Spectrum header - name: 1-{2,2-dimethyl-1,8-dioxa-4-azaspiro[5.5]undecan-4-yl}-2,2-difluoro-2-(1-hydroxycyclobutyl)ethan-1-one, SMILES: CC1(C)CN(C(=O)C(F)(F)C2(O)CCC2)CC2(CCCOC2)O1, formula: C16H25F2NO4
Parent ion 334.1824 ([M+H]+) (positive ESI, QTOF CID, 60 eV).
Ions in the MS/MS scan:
#m/z;I(rel);label
67.0550;4;C5H7+
69.0704;10;C5H9+
70.0657;6;C4H8N+
73.0452;7;C4H6F+
77.0200;11;C3H3F2+
77.0392;40;
79.0548;45;C6H7+
80.0503;7;
82.0653;4;C5H8N+
83.0297;21;C5H4F+
84.0814;17;C5H10N+
85.0454;11;C5H6F+
91.0546;12;C7H7+
94.0659;5;
97.0653;100;C6H9O+
98.0605;6;C5H8NO+
103.0358;24;C5H5F2+
105.0706;4;C5H10FO+
112.0561;10;C6H7FN+
134.0961;4;C9H12N+
